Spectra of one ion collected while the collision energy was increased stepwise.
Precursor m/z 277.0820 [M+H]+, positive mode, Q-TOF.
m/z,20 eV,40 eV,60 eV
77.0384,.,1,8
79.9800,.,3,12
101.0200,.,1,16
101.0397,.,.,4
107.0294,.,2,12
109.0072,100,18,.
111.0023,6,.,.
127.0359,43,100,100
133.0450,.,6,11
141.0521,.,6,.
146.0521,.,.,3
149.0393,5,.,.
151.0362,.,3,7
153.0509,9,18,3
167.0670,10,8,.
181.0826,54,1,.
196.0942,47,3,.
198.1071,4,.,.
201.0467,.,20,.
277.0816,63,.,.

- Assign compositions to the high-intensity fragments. 196.0942 C11H12F2N+, 181.0826 C11H11F2+, 153.0509 C9H7F2+, 133.0450 C9H6F+, 127.0359 C7H5F2+, 107.0294 C7H4F+, 79.9800 H2NO2S+
- Candidate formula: C11H14F2N2O2S
- Give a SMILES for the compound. NS(=O)(=O)N1CCCC(c2cc(F)ccc2F)C1
